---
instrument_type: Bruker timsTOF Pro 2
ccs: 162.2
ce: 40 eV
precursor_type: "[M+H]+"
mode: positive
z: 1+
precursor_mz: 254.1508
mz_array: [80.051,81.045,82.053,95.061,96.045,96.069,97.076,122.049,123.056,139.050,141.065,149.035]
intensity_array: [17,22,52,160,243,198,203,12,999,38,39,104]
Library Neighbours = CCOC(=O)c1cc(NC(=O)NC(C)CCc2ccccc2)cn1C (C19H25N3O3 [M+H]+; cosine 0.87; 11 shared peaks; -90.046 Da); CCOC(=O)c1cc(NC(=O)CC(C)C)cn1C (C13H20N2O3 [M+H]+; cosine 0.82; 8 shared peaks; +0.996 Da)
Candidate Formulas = C12H19N3O3 (+3.5 ppm), C10H16FN7 (-6.3 ppm), C7H20ClN7O (+6.9 ppm), C12H19F4N (-7.3 ppm); 9 CHNOPSFCl formulas within 10 ppm
Formula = C12H19N3O3
Fragments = 149.035 C7H5N2O2+, 141.065 C6H9N2O2+, 123.056 C6H7N2O+, 97.076 C5H9N2+, 96.069 C5H8N2+, 96.045 C5H6NO+, 95.061 C5H7N2+, 82.053 C4H6N2+
Smiles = CCOC(=O)c1cc(NC(=O)NC(C)C)cn1C
